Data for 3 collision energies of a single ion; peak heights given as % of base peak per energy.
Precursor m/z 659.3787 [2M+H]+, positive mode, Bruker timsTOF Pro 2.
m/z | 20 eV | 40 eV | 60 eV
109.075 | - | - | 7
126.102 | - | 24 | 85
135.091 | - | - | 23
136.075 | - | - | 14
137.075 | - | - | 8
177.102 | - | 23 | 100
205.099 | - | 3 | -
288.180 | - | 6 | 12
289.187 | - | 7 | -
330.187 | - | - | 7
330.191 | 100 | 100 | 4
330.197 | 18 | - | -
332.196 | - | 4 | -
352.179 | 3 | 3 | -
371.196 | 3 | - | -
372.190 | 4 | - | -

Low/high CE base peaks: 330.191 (C17H24N5O2+) / 177.102 (C10H13N2O+).
State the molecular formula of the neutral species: C17H23N5O2
Top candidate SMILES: CC(=O)Nc1ccc(C)c(NCC(=O)Nc2c(C)nn(C)c2C)c1
